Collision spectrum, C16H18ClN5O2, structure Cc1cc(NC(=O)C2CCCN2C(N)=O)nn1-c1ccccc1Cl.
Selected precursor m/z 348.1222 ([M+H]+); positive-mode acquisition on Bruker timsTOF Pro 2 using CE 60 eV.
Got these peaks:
INTENSE, > 30 %: 70.0657 [C4H8N+],130.0659,131.0714,145.0768,152.0270,156.0683 [C10H8N2+],164.0270,167.0374,208.0647 [C10H11ClN3+]
MODERATE, 5–30 %: 128.0506,132.0683,146.0842,155.0609 [C10H7N2+],165.0223,166.0297,172.0872 [C10H10N3+],173.0947,191.0376 [C10H8ClN2+],218.0485 [C11H9ClN3+],234.0440 [C11H9ClN3O+]
